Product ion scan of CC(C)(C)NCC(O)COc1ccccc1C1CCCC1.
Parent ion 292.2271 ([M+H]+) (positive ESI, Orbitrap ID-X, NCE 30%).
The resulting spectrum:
236.1641 → 100 = C14H22NO2+
74.0597 → 39 = C3H8NO+
201.1272 → 29 = C14H17O+
133.0645 → 26 = C9H9O+
168.1017 → 24 = C9H14NO2+
57.0696 → 13 = C4H9+
56.0493 → 12 = C3H6N+
292.2270 → 6 = C18H30NO2+
141.0693 → 5 = C11H9+
189.1272 → 3 = C13H17O+
150.0911 → 3 = C9H12NO+
175.1117 → 2 = C12H15O+
